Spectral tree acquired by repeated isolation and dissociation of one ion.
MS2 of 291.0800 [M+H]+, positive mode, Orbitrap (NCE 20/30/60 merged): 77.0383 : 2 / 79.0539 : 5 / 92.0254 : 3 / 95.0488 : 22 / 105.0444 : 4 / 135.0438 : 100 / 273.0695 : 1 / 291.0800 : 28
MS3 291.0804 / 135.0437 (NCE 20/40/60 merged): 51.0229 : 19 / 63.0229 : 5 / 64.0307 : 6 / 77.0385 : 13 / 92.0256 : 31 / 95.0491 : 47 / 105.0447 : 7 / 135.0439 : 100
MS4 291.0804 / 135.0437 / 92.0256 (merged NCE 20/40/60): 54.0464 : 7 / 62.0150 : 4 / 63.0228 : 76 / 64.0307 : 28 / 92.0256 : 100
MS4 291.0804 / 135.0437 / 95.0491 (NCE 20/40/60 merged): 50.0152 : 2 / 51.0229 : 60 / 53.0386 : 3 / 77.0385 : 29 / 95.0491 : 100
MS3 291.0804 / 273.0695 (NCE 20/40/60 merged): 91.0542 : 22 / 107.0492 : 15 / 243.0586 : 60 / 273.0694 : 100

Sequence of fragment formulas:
C14H15N2O3S+, minus C6H8N2OS gives C8H7O2+, minus C2H3O gives C6H4O+
C14H15N2O3S+, minus C6H8N2OS gives C8H7O2+, minus C2O gives C6H7O+
C14H15N2O3S+, minus H2O gives C14H13N2O2S+
{"formula": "C14H14N2O3S", "smiles": "c1(C(=O)Nc2nc3c(s2)COCC3)ccccc1OC"}
